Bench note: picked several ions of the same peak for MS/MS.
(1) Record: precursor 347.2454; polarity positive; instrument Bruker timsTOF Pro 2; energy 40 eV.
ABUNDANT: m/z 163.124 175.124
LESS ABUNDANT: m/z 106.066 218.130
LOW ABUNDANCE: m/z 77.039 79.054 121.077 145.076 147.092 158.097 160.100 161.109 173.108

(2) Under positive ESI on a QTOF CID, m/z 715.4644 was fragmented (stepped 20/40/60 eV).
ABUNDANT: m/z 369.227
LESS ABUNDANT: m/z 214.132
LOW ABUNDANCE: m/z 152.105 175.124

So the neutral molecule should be 346.2381 from 347.2454 as [M+H]+; 346.2376 from 715.4644 as [2M+Na]+.
Provide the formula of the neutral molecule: C19H30N4O2. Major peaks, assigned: from the [2M+Na]+ precursor, 369.227 C19H30N4NaO2+, 214.132 C11H17N3Na+, 175.124 C11H15N2+. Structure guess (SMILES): COCC1(CNC(=O)NCc2ccc(C)nc2N2CCCC2)CCC1.
